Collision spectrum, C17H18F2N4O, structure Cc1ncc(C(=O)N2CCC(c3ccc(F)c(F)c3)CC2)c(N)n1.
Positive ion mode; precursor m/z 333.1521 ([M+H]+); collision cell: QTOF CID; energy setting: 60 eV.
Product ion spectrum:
68.0142,310
80.0143,26
95.0249,999
97.0405,278
107.0622,26
108.0567,24
127.0361,187
133.0454,78
136.0514,166
138.0671,209
153.0509,92
198.1092,168
Ion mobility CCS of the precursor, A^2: 184.0
